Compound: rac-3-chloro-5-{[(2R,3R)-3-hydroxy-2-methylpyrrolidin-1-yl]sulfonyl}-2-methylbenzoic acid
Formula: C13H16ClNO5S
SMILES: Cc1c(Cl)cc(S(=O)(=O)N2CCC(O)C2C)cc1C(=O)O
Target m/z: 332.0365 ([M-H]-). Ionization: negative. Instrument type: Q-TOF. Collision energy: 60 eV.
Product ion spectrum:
short (0-5%)	78.974 [HNO2S-],80.050 [C5H6N-]
medium (5-30%)	63.963 [O2S-],79.980 [H2NO2S-],98.060 [C5H8NO-],100.076 [C5H10NO-],141.011 [C7H6ClO-],203.985
tall (30-100%)	125.016 [C7H6Cl-],188.978 [C7H6ClO2S-],203.990 [C7H7ClNO2S-]
CCS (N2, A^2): 167.9
